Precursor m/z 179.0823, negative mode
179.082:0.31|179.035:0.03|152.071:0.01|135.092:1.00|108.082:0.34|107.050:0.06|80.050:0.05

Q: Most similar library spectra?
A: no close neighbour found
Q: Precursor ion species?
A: [M-H]-
Q: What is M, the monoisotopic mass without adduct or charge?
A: 180.0899
Q: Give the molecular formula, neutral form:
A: C9H12N2O2
Q: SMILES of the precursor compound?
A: Cn1ncc(C2CCC2)c1C(=O)O
Q: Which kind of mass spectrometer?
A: Orbitrap ID-X
Q: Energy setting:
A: 15% (normalized)
